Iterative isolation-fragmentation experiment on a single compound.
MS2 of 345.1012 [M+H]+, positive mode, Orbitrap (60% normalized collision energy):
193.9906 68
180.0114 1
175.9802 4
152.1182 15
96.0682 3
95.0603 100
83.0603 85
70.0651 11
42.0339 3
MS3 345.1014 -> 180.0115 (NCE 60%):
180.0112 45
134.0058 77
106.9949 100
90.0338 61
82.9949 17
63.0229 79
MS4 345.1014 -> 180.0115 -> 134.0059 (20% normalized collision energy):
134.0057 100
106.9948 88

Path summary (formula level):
C16H17N4O3S+ -(C8H11N3O)-> C8H6NO2S+ -(CH2O2)-> C7H4NS+
1. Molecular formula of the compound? C16H16N4O3S
2. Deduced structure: Cn1nccc1CN(C(=O)c1cc2scc(C(=O)O)c2[nH]1)C1CC1
